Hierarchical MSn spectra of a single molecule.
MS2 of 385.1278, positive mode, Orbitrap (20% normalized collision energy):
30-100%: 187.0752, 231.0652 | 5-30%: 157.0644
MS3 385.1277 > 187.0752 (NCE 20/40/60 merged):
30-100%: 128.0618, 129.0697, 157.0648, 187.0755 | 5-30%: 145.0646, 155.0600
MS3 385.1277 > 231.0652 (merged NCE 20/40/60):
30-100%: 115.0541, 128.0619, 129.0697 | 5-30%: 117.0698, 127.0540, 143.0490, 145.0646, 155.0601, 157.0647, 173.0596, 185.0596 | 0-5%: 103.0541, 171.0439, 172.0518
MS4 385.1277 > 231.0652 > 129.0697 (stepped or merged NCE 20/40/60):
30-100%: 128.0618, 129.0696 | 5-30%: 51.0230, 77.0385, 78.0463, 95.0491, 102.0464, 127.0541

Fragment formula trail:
C21H21O7+ -(C9H10O5)-> C12H11O2+
C21H21O7+ -(C8H10O3)-> C13H11O4+ -(C3H2O4)-> C10H9+
Question: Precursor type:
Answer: [M+H]+
Question: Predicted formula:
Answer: C21H20O7
Question: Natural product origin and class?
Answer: Shikimates and Phenylpropanoids; Lignans; Arylnaphthalene and aryltetralin lignans
Question: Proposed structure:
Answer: c1(C2c3cc4c(cc3CC3COC(=O)C32)OCO4)cc(OC)c(O)c(OC)c1
Question: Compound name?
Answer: 4'-Demethyldeoxypodophyllotoxin
